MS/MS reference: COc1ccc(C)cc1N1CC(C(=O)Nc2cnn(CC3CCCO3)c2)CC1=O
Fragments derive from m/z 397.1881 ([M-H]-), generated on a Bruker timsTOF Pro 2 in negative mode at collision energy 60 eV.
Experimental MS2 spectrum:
30-100%: 108.020 [C4H2N3O-],135.044,220.109 [C11H14N3O2-]
5-30%: 109.039 [C5H5N2O-],134.036 [C6H4N3O-],164.046 [C7H6N3O2-],248.104 [C12H14N3O3-]
0-5%: 118.041 [C6H4N3-],120.057 [C6H6N3-],121.052,148.040 [C8H6NO2-],151.088 [C8H11N2O-]
